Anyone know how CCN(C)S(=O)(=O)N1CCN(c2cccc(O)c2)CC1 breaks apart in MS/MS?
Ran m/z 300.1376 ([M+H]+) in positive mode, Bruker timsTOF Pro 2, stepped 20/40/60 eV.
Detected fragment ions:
136.0762:100 C8H10NO+
177.1030:92 C10H13N2O+
241.0646:31 C10H13N2O3S+
300.1377:11 C13H22N3O3S+
121.0526:6 C7H7NO+
150.0918:5 C9H12NO+
148.0757:5 C9H10NO+
120.0449:4 C7H6NO+
